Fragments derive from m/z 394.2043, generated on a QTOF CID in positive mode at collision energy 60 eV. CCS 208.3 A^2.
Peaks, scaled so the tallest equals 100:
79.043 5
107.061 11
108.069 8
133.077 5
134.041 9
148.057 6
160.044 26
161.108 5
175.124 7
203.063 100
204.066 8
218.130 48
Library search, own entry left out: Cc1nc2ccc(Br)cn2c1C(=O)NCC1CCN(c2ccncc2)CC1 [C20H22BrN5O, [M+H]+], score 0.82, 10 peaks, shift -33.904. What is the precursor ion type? [M+H]+. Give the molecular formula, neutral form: C22H24FN5O. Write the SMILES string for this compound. Cc1cc(C(=O)NCC2CCN(c3ccncc3)CC2)nn1-c1ccc(F)cc1.
